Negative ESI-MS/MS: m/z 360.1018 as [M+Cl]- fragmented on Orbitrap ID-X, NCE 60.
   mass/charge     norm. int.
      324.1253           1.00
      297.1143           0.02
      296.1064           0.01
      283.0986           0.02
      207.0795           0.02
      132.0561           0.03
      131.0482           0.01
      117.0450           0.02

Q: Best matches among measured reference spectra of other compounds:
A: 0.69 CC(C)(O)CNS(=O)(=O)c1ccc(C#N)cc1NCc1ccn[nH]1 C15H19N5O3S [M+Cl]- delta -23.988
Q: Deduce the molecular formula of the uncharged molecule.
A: C20H15N5
Q: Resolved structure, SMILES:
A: c1cc(Nc2nc3ccccc3[nH]2)cc(-c2nc3ccccc3[nH]2)c1
